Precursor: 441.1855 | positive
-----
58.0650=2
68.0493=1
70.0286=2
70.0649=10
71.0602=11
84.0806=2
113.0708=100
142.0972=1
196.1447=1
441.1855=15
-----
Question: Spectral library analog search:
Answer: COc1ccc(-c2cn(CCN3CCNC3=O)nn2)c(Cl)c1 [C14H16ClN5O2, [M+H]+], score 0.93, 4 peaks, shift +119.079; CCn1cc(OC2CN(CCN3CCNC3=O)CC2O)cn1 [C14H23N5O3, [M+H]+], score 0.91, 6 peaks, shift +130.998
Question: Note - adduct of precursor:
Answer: [M+H]+
Question: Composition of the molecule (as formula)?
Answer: C24H26ClFN4O
Question: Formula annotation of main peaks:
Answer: 113.0708 C5H9N2O+, 71.0602 C3H7N2+, 70.0649 C4H8N+
Question: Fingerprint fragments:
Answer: 84.0806 = tetrahydropyridinium (piperidine type)
Question: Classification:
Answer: Pyrroles / Substituted pyrroles
Question: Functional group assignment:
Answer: tertiary amine; urea; benzene ring; indole; piperidine; aryl fluoride; aryl chloride
Question: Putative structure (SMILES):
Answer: O=C1NCCN1CCN1CCC(c2cn(-c3ccc(F)cc3)c3ccc(Cl)cc23)CC1
Question: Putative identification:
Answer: Sertindole
Question: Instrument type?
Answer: Orbitrap ID-X
Question: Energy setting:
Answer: merged NCE 20/45/60
